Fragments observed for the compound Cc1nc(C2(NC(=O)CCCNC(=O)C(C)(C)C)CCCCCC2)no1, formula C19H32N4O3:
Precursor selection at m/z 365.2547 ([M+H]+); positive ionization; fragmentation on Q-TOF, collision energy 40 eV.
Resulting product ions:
strong: 86.060 137.108 | medium: 179.118 95.086 112.113 85.076 | weak: 87.044 120.081
CCS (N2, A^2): 194.8
